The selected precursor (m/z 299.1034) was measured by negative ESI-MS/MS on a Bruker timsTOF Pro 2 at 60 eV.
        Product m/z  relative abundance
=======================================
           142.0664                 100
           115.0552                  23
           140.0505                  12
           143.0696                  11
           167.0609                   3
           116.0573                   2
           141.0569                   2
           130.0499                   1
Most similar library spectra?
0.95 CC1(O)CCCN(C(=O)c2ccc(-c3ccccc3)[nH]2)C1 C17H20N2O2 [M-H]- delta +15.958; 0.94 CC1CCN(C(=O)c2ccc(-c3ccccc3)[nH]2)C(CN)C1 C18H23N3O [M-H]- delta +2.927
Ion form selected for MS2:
[M-H]-
Which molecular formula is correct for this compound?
C16H16N2O4
Formula, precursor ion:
C16H15N2O4-
Identify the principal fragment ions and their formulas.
167.0609 C11H7N2-; 142.0664 C10H8N-; 140.0505 C10H6N-
Which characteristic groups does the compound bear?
carboxylic acid; amide; benzene ring; morpholine
Identify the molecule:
4-(5-phenyl-1H-pyrrole-2-carbonyl)morpholine-3-carboxylic acid
Give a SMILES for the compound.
O=C(O)C1COCCN1C(=O)c1ccc(-c2ccccc2)[nH]1
